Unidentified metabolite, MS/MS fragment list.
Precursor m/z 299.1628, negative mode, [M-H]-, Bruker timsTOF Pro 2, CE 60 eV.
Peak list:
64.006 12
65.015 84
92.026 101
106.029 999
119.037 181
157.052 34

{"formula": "C15H20N6O", "smiles": "CCn1cc(C2OCCCC2CNc2[nH]ncc2C#N)cn1"}
